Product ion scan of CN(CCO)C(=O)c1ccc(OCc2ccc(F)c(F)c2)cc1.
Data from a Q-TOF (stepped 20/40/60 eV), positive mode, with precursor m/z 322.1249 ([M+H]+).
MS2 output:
101.020/4%  107.030/2%[C7H4F+]
127.036/100%[C7H5F2+]  247.057/43%[C14H9F2O2+]
322.126/8%[C17H18F2NO3+]
